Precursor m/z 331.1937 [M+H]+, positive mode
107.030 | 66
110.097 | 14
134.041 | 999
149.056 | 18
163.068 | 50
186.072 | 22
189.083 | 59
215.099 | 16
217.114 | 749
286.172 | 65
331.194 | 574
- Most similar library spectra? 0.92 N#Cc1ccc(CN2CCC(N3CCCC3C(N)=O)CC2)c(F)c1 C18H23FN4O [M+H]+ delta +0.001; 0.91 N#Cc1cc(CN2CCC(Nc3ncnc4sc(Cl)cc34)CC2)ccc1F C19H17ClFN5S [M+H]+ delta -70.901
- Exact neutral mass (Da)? 330.1856
- Which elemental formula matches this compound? C18H23FN4O
- SMILES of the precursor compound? c1(F)ccc(CN2CCC(N3CCCC3C(N)=O)CC2)c(C#N)c1
- Known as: 1-{1-[(2-cyano-4-fluorophenyl)methyl]piperidin-4-yl}pyrrolidine-2-carboxamide
- MS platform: Bruker timsTOF Pro 2
- CE: 20/40/60 eV combined
- CCS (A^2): 172.2
